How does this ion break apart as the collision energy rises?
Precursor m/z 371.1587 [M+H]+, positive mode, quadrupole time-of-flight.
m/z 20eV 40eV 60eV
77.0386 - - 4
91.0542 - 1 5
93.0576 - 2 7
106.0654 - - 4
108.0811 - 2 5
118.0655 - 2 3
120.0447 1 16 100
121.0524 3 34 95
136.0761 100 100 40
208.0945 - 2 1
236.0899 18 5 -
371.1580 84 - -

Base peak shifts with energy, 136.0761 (C8H10NO+) first, then 120.0447 (C7H6NO+) at the top of the ramp.
Label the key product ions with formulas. 236.0899 C10H13F3NO2+, 136.0761 C8H10NO+, 121.0524 C7H7NO+, 120.0447 C7H6NO+
What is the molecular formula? C18H21F3N2O3
Canonical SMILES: COc1ccccc1N1CC(C(=O)N2CCC(C(F)(F)F)CC2)CC1=O
